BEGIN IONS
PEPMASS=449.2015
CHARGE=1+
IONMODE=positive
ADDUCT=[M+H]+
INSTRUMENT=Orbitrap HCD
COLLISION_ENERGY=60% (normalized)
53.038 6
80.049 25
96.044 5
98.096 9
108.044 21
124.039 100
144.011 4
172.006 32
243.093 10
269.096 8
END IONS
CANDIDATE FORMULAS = C22H29FN4O3S (-0.5 ppm), C14H31ClF2N8O2S (-1.1 ppm), C17H24F4N8O2 (-3.6 ppm), C18H31F3O9 (+4.9 ppm); 91 CHNOPSFCl formulas within 5 ppm
FORMULA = C22H29FN4O3S
PRECURSOR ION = C22H30FN4O3S+
SMILES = CC1CCN(S(=O)(=O)c2cc(C(=O)N3CCN(c4ccccc4F)CC3)n(C)c2)CC1
NAME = 1-(2-FLUOROPHENYL)-4-{1-METHYL-4-[(4-METHYLPIPERIDIN-1-YL)SULFONYL]-1H-PYRROLE-2-CARBONYL}PIPERAZINE
